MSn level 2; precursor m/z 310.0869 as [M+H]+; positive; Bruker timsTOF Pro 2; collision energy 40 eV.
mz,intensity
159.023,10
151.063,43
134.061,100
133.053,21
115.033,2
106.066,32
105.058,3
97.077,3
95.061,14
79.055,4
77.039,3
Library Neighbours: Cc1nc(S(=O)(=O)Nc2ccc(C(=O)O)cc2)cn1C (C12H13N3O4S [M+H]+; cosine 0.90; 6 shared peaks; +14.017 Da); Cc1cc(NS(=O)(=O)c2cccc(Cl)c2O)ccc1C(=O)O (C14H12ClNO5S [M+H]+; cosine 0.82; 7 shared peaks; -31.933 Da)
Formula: C13H15N3O4S
Smiles: Cc1cc(NS(=O)(=O)c2cn(C)c(C)n2)ccc1C(=O)O
